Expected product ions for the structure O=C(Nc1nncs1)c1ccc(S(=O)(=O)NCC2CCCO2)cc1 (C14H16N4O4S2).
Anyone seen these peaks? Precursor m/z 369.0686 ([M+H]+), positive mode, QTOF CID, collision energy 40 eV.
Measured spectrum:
mz=71.0483, relInt=3 / mz=77.0375, relInt=10 / mz=98.0618, relInt=2
mz=105.0339, relInt=100 / mz=120.0458, relInt=4 / mz=121.0292, relInt=18
mz=168.9956, relInt=2 / mz=177.0133, relInt=3 / mz=184.0060, relInt=2
mz=196.0086, relInt=5 / mz=204.0253, relInt=5 / mz=204.1024, relInt=49
mz=205.0304, relInt=3 / mz=268.0645, relInt=24
CCS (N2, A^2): 198.6
